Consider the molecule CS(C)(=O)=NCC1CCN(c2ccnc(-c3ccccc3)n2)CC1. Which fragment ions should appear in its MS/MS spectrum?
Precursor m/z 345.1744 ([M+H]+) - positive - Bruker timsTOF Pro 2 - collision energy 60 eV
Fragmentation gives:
strong (>30%): 238.1342 [C15H16N3+] 224.1189 [C14H14N3+] 210.1031 [C13H12N3+] 198.1030 [C12H12N3+] 197.0960 196.0871 [C12H10N3+] 185.0950 184.0888 156.0686 [C10H8N2+]
medium (5-30%): 315.1266 [C16H19N4OS+] 267.1607 265.1448 250.1336 [C16H16N3+] 195.0926 [C13H11N2+] 183.0920 [C12H11N2+] 172.0867 [C10H10N3+] 171.0829 170.0843 155.0605 [C10H7N2+] 129.0574
